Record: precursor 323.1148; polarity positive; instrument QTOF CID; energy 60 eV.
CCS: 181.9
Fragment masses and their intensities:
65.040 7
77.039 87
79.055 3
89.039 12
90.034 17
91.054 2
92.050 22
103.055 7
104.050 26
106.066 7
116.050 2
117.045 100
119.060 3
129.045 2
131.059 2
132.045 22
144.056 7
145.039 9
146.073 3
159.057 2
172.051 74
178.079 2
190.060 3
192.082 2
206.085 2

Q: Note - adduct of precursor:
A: [M+H]+
Q: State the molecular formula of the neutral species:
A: C17H14N4O3
Q: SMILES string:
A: c1(C(=O)Nc2cccc(CC(=O)O)c2)ncn(-c2ccccc2)n1
